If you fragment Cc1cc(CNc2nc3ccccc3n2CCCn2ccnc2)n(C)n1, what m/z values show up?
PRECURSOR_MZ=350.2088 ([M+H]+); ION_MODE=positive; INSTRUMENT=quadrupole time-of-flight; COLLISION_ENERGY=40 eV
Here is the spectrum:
Intense (>30%): [109.077 [C6H9N2+],174.104 [C10H12N3+]]
Moderate (5-30%): [133.063 [C7H7N3+],146.070,172.089 [C10H10N3+],173.096 [C10H11N3+],186.106,282.170]
Faint (<5%): [158.071 [C9H8N3+]]
